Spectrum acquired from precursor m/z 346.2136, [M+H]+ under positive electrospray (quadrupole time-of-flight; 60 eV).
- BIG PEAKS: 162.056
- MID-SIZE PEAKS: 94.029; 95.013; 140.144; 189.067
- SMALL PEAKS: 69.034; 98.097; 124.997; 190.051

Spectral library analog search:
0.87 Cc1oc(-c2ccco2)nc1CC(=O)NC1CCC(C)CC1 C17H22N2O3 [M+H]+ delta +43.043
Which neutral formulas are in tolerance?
C10H29FN7O3P (+2.8 ppm), C19H27N3O3 (+3.1 ppm), C17H24FN7 (-4.1 ppm); 26 CHNOPSFCl formulas within 10 ppm
Which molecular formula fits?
C19H27N3O3
Major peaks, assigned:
189.067 C10H9N2O2+; 162.056 C9H8NO2+; 94.029 C5H4NO+
What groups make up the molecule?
amide, tertiary amine, piperidine, furan
SMILES:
Cc1oc(-c2ccco2)nc1CC(=O)NC(C)CN1CCC(C)CC1
Record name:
2-[2-(furan-2-yl)-5-methyl-1,3-oxazol-4-yl]-N-[1-(4-methylpiperidin-1-yl)propan-2-yl]acetamide
